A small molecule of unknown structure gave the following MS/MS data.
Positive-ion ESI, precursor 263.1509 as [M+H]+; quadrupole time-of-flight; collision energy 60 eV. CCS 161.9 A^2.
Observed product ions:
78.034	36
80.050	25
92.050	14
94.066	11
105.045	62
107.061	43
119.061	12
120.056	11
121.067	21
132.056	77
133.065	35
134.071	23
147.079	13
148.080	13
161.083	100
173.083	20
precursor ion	C13H19N4O2+
formula	C13H18N4O2
smiles	COCC1CN(c2cc(C)cc3ncnn23)CCO1
